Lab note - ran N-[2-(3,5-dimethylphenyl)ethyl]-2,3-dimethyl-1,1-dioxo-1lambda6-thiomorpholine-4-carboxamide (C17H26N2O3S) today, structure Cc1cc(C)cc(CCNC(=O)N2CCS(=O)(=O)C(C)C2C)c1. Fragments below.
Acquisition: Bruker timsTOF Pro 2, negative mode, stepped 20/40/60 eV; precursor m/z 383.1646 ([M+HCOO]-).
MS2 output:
162.058   999 | 337.161   613 | 217.135   522 | 162.067   139 | 213.035   53 | 63.964   31 | 78.987   28
CCS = 189.6
